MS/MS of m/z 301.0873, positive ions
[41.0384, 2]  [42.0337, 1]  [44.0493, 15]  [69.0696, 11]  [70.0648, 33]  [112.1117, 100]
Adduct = [M+H]+
Formula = C14H18Cl2N2O
Smiles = CC1CCN(CC(=O)Nc2cc(Cl)cc(Cl)c2)CC1
Instrument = Orbitrap ID-X
Collision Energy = NCE 60
